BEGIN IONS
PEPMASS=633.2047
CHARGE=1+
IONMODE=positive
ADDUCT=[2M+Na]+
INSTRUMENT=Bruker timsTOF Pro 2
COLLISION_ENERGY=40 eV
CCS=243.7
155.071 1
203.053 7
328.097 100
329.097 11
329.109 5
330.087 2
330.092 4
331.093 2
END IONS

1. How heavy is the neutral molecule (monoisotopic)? 305.1086
2. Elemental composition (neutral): C16H19NO3S
3. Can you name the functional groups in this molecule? amide; methoxy; benzene ring; thiophene
4. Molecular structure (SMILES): c1cc(-c2ccc(CNC(=O)C(C)OC)s2)ccc1OC
